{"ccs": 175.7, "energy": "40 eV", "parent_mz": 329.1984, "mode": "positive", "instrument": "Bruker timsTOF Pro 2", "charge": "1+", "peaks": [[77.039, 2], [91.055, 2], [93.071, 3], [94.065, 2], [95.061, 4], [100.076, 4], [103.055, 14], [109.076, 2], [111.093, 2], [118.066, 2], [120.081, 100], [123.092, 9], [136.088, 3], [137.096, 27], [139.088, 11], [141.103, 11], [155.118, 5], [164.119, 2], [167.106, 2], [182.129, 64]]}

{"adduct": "[M+H]+", "neutral_mass": "328.1899", "precursor_ion": "C18H25N4O2+", "fragments": "182.129 C9H16N3O+, 155.118 C8H15N2O+, 141.103 C7H13N2O+, 139.088 C7H11N2O+, 123.092 C7H11N2+, 120.081 C8H10N+, 103.055 C8H7+, 100.076 C5H10NO+", "diagnostic_ions": "120.081 = phenylalanine immonium, 100.076 = methylene-morpholinium", "formula": "C18H24N4O2", "rdbe": "9", "groups": "amide; primary amine; benzene ring; morpholine; pyrazole", "smiles": "Cn1cc(C2(C)CN(C(=O)C(N)Cc3ccccc3)CCO2)cn1"}
